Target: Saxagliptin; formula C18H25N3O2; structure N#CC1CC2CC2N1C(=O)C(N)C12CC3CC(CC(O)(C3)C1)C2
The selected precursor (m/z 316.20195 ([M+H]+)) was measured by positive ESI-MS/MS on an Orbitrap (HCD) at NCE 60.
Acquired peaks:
91.05386/2 [C7H7+]
93.06942/5 [C7H9+]
95.04878/4 [C6H7O+]
105.06955/8 [C8H9+]
107.04870/2
107.08527/3 [C8H11+]
119.08527/12 [C9H11+]
121.06452/2
121.10110/2 [C9H13+]
135.11658/10 [C10H15+]
145.10100/7 [C11H13+]
162.12746/6 [C11H16N+]
163.11159/18 [C11H15O+]
180.13825/100 [C11H18NO+]
